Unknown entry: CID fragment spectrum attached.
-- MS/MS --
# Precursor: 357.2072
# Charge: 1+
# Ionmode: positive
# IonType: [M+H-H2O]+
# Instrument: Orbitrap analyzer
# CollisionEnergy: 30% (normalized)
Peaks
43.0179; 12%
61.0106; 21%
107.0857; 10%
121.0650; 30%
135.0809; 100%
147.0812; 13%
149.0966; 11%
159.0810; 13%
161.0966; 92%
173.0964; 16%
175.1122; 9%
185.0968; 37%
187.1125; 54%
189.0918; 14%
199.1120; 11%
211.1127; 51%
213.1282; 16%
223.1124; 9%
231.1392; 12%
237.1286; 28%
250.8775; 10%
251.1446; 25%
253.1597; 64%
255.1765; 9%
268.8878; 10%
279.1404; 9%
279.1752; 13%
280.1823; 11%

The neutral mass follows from [M+H-H2O]+ as 357.2072 + 17.0033 = 374.2105 Da.
26 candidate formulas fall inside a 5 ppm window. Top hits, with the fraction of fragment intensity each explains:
C22H30O5 +3.1 ppm, 92%
C20H27FN4O2 -3.5 ppm, 88%
C12H29ClF2N8O -4.3 ppm, 78%
C21H31N2O2P -4.9 ppm, 89%
C21H31N2O2P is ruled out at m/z 189.0918, a fragment that C22H30O5 explains as C12H13O2+.
Final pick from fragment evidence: C22H30O5, at +3.1 ppm, RDBE 8.
Identify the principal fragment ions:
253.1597 C18H21O+, loss of C4H8O3
211.1127 C15H15O+, loss of C7H14O3
187.1125 C13H15O+, loss of C9H14O3
185.0968 C13H13O+, loss of C9H16O3
161.0966 C11H13O+, loss of C11H16O3
135.0809 C9H11O+, loss of C13H18O3
121.0650 C8H9O+, loss of C14H20O3
Substructures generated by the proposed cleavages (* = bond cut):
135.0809 *C(C)C1=CC(=O)C=CC1(*)C
Compound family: Steroids and steroid derivatives / Hydroxysteroids
The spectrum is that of methylprednisolone, C22H30O5, SMILES CC1CC2C(C(O)CC3(C)C2CCC3(O)C(=O)CO)C2(C)C=CC(=O)C=C12.
